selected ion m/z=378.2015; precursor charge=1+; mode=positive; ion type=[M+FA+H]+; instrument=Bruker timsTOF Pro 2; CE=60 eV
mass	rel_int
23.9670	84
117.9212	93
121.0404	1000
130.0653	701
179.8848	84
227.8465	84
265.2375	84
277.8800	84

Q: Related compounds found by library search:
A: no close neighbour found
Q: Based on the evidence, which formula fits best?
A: C18H25N3O3
Q: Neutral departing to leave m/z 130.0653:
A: C10H20N2O5
Q: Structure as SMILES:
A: CCOC(=O)c1cccnc1NC1CCC(C(=O)N2CCCC2)C1
Q: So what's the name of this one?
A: ethyl 2-{[(1S,3R)-3-(pyrrolidine-1-carbonyl)cyclopentyl]amino}pyridine-3-carboxylate
